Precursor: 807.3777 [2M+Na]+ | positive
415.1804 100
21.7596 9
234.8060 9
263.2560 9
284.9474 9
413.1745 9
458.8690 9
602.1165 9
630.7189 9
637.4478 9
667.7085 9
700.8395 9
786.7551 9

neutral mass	392.1961
formula	C21H24N6O2
instrument	Bruker timsTOF Pro 2
collision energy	60 eV
ccs	282.3
